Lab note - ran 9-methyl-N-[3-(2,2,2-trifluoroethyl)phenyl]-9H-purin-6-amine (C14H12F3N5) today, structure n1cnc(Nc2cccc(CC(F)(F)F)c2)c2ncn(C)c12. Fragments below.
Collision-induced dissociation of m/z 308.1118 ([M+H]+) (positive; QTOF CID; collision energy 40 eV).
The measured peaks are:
{"ms2": {"108.0562": 11.5,"133.0514": [18.1, "C6H5N4+"],"175.0616": [5.8, "C8H8F3N+"],"201.0644": 5.4,"224.0938": [7.3, "C12H10N5+"],"237.1012": [4.6, "C13H11N5+"],"238.1095": [12.3, "C13H12N5+"],"239.1167": [6.6, "C13H13N5+"],"241.0890": 17.4,"242.0883": 3.3,"248.0937": [33.6, "C14H10N5+"],"267.0923": [3.2, "C14H10FN5+"],"268.1000": [53.9, "C14H11FN5+"],"288.1061": [27.5, "C14H12F2N5+"],"291.0860": [3.6, "C14H10F3N4+"],"308.1124": [100.0, "C14H13F3N5+"]}}
